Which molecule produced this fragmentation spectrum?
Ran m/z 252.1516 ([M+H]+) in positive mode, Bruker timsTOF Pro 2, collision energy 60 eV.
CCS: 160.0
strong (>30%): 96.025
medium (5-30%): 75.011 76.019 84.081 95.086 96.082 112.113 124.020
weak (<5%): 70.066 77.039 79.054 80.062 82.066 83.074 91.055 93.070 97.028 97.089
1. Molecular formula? C13H18FN3O
2. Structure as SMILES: CC(N)C1CCCCN1C(=O)c1cncc(F)c1
